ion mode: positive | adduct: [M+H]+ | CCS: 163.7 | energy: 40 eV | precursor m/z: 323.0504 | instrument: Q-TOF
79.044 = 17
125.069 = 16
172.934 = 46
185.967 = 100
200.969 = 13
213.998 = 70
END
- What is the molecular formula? C13H15BrN4O
- SMILES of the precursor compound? CCn1ncc(Br)c1C(=O)N(C)c1ccnc(C)c1
